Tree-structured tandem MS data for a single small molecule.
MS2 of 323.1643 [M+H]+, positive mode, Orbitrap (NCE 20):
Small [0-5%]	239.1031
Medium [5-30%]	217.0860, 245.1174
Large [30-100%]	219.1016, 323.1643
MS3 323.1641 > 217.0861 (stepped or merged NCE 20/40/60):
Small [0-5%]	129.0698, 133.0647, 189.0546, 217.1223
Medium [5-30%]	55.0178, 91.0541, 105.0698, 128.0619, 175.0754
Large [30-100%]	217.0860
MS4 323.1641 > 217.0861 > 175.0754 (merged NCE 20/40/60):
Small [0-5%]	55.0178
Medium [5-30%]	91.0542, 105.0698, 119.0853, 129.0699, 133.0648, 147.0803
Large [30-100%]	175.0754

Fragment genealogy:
C21H23O3+ -(C8H10)-> C13H13O3+ -(C2H2O)-> C11H11O2+
1. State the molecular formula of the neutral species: C21H22O3
2. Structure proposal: O=C1CCCC2=C1C(CCc1ccccc1)C1=C(CCCC1=O)O2
